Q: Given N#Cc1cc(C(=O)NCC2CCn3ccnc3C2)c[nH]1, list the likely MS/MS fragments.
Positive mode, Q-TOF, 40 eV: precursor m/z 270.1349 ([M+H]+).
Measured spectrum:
over 30%: [119.0245 [C6H3N2O+] 135.0923 [C8H11N2+] 152.1189 [C8H14N3+]]
5 to 30%: [81.0453 [C4H5N2+] 91.0295 [C5H3N2+] 107.0609 [C6H7N2+] 120.0688 [C7H8N2+] 121.0765 [C7H9N2+] 133.0768 [C8H9N2+] 178.0980 [C9H12N3O+] 270.1352 [C14H16N5O+]]
up to 5%: [106.0536 [C6H6N2+] 119.0612 [C7H7N2+] 123.0913 [C7H11N2+] 252.1249 [C14H14N5+]]
CCS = 167.2
